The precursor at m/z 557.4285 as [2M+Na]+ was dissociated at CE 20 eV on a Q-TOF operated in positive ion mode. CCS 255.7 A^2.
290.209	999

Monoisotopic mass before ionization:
267.2198
Composition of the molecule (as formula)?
C16H29NO2
Double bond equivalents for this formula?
3
